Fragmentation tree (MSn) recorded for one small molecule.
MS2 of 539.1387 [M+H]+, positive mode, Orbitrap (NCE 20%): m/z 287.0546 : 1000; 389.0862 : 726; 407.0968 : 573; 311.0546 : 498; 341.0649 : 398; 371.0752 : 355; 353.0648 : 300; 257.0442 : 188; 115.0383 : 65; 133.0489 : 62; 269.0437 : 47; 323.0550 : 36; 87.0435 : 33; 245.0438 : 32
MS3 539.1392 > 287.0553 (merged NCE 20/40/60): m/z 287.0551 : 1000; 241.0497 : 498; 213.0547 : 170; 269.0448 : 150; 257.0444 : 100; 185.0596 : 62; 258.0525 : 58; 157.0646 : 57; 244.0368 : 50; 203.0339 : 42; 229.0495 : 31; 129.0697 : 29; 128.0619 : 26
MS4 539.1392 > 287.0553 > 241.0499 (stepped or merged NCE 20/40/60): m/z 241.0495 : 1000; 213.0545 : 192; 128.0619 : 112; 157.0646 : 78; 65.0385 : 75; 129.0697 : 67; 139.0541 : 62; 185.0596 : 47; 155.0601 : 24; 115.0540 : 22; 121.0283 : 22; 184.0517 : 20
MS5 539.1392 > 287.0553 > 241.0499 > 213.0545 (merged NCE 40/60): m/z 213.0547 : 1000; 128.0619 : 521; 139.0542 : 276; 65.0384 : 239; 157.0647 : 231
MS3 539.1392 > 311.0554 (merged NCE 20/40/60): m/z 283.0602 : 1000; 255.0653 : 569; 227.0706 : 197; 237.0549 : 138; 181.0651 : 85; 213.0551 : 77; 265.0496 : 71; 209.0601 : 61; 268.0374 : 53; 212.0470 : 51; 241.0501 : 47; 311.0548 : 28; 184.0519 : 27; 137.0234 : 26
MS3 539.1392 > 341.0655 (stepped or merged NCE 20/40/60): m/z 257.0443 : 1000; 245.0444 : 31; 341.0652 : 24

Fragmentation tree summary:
C24H27O14+ -(C9H16O8)-> C15H11O6+ -(CH2O2)-> C14H9O4+ -(CO)-> C13H9O3+
C24H27O14+ -(C7H16O8)-> C17H11O6+
C24H27O14+ -(C6H14O7)-> C18H13O7+
{"formula": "C24H26O14", "class": "Organoheterocyclic compounds > Benzopyrans", "np_class": "Shikimates and Phenylpropanoids > Xanthones", "name": "Sibiricaxanthone B", "smiles": "o1c2ccc(O)cc2c(=O)c2c(O)c(C3OC(CO)C(O)C(O)C3OC3OCC(O)(CO)C3O)c(O)cc12", "reported_from": "Polygala sibirica, Polygala tenuifolia"}
